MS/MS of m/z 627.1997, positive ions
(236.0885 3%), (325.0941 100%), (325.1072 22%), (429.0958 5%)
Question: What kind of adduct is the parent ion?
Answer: [2M+Na]+
Question: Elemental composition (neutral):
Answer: C16H15FN2O3
Question: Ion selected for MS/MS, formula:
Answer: C32H30F2N4NaO6+
Question: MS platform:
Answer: Bruker timsTOF Pro 2
Question: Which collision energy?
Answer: 20 eV
Question: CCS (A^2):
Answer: 236.1
